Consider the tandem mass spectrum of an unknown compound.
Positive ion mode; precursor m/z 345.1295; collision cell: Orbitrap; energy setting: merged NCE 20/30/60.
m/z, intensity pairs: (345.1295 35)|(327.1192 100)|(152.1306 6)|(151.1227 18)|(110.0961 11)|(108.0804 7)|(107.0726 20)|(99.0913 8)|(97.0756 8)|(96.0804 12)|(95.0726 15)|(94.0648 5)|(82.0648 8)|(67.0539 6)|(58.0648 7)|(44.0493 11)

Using [M+H]+, the arithmetic 345.1295 - 1.0073 gives 344.1222 Da for M.
Taking C15H24N2O3S2 from the 37 candidates at 5 ppm (-1.8 ppm error, RDBE 5).
Here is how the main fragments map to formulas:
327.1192 C15H23N2O2S2+, loss of water (H2O)
151.1227 C9H15N2+, loss of C6H10O3S2
110.0961 C7H12N+, loss of C8H13NO3S2
107.0726 C7H9N+, loss of C8H16NO3S2
99.0913 C5H11N2+, loss of C10H14O3S2
96.0804 C6H10N+, loss of C9H15NO3S2
95.0726 C6H9N+, loss of C9H16NO3S2
82.0648 C5H8N+, loss of C10H17NO3S2
44.0493 C2H6N+, loss of C13H19NO3S2
Cleavage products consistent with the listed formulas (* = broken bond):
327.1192 *C(CN1CCN(S(=O)(=O)c2ccc(CC)s2)CC1)C1CC1
151.1227 *C(CN1CCN(*)CC1)C1CC1
99.0913 *CN1CCN(*)CC1
What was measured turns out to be CCc1ccc(S(=O)(=O)N2CCN(CC(O)C3CC3)CC2)s1, i.e. C15H24N2O3S2.
